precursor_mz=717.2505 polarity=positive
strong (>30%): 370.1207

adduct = [2M+Na]+
formula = C17H21N3O3S
instrument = Bruker timsTOF Pro 2
collision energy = 40 eV
ccs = 261.5
